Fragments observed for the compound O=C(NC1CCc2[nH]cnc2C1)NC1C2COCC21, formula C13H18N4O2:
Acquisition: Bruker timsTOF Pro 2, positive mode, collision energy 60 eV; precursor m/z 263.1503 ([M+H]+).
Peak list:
ABUNDANT | 121.0763 [C7H9N2+] / 95.0608 [C5H7N2+] / 94.0657 [C6H8N+] / 77.0392
LESS ABUNDANT | 164.0821 [C8H10N3O+] / 119.0608 [C7H7N2+] / 104.0500 [C7H6N+] / 93.0577 [C6H7N+] / 81.0454 [C4H5N2+] / 80.0498 [C5H6N+] / 68.0501 [C4H6N+] / 67.0549 [C5H7+]
LOW ABUNDANCE | 106.0532 [C6H6N2+] / 92.0501 [C6H6N+] / 78.0348 [C5H4N+] / 70.0657 [C4H8N+] / 65.0396 [C5H5+]
